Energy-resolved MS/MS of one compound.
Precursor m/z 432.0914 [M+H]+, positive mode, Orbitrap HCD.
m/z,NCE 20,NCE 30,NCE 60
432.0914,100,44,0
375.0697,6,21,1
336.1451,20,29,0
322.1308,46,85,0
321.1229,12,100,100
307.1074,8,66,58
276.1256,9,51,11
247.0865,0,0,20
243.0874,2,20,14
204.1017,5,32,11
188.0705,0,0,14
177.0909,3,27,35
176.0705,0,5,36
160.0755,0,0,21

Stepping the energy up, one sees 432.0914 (C20H23BrN3O3+) lose its lead to 321.1229 (C19H17N2O3+).
Question: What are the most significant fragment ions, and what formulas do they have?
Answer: 375.0697 C18H20BrN2O2+; 336.1451 C20H20N2O3+; 322.1308 C19H18N2O3+; 321.1229 C19H17N2O3+; 307.1074 C18H15N2O3+; 276.1256 C18H16N2O+; 204.1017 C12H14NO2+; 177.0909 C11H13O2+
Question: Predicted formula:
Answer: C20H22BrN3O3
Question: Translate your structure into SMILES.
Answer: CNC(=O)N1N=C(c2ccc(Br)cc2)c2cc(OC)c(OC)cc2CC1C
